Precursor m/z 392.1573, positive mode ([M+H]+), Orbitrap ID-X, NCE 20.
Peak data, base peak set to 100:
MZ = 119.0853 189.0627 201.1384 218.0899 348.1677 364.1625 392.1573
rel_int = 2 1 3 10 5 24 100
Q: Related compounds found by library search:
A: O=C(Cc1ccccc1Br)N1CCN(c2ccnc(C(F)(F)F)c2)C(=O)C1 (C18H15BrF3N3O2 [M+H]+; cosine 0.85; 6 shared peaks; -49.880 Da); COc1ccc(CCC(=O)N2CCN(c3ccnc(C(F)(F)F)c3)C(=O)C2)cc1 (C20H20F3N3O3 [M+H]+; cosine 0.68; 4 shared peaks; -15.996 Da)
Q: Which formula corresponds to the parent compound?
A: C20H20F3N3O2
Q: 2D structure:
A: CCC(C(=O)N1CCN(c2ccnc(C(F)(F)F)c2)C(=O)C1)c1ccccc1
